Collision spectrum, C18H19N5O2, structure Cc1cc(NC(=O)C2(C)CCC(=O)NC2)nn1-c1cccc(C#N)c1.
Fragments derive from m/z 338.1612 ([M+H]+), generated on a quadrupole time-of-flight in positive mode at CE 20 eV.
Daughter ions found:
peaks = [(112.076, 19, "C6H10NO+"), (199.099, 29, "C11H11N4+"), (281.140, 4, "C16H17N4O+"), (309.136, 100, "C17H17N4O2+"), (320.152, 2, "C18H18N5O+"), (338.162, 61, "C18H20N5O2+")]
CCS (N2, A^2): 191.4
